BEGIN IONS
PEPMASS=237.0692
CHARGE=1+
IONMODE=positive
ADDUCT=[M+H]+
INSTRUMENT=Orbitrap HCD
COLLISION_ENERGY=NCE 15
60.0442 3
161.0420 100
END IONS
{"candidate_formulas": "C11H12N2O2S (-0.1 ppm), C9H14FO4P (+2.3 ppm), C19H8 (-2.9 ppm), C8H13FN2O3S (-4.9 ppm); 10 CHNOPSFCl formulas within 5 ppm", "formula": "C11H12N2O2S", "precursor_ion": "C11H13N2O2S+", "fragments": "161.0420 C10H9S+", "smiles": "CC(c1cc2ccccc2s1)N(O)C(N)=O", "name": "Zileuton"}
